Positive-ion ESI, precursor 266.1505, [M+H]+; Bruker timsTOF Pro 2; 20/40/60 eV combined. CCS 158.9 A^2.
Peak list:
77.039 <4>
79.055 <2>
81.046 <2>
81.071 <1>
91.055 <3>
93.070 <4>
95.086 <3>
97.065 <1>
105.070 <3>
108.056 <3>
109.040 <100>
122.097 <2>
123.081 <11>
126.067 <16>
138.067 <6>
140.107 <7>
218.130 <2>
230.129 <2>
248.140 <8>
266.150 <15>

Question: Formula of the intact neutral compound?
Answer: C13H19N3O3
Question: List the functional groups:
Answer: amide; alcohol; pyrazole
Question: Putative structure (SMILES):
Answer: Cc1c[nH]nc1C(=O)NC1CC(O)C12CCOCC2
